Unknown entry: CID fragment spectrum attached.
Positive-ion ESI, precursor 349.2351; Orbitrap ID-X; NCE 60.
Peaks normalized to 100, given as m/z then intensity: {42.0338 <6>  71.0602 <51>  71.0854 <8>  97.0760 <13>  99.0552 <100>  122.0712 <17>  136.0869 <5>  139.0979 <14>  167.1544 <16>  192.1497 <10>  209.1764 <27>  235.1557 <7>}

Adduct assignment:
[M+H]+
Molecular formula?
C17H28N6O2
Proposed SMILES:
C(=O)(CC1NCCNC1=O)NN=Cc1c(C)nn(CCCCC)c1C
